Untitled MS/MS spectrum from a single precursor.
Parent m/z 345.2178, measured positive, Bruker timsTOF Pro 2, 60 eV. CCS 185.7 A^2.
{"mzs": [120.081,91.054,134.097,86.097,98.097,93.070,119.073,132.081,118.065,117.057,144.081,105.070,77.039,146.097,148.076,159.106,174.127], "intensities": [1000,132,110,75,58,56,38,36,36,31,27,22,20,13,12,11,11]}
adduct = [M+H]+
precursor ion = C20H29N2O3+
formula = C20H28N2O3
groups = amide; benzene ring; piperidine
smiles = Cc1ccc(N(CC(=O)N2CCCCC2)C(=O)COCC2CC2)cc1
